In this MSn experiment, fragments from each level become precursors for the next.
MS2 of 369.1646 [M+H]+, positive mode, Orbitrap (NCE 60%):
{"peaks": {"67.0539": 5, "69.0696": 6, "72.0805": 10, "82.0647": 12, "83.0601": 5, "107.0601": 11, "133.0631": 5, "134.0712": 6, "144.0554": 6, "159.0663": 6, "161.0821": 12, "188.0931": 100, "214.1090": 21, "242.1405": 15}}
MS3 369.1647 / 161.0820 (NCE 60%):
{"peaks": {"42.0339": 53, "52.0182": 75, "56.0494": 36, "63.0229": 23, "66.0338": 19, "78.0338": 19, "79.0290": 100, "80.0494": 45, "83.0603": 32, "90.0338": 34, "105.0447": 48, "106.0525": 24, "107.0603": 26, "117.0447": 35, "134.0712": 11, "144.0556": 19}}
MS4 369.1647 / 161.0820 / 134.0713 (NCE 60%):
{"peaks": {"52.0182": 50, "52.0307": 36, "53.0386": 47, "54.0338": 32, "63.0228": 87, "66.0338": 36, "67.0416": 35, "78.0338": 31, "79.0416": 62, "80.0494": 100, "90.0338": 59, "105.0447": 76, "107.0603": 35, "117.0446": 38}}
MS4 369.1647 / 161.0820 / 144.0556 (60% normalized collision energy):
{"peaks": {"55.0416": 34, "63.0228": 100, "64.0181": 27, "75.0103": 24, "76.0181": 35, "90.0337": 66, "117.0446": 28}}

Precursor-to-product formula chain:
C16H20F3N6O+, minus C8H11F3N2O gives C8H9N4+, minus CHN gives C7H8N3+
C16H20F3N6O+, minus C8H11F3N2O gives C8H9N4+, minus H3N gives C8H6N3+
FORMULA	C16H19F3N6O
SMILES	c1cc(N2CCC(C(=O)NCC(F)(F)F)CC2)nnc1-c1ccnn1C
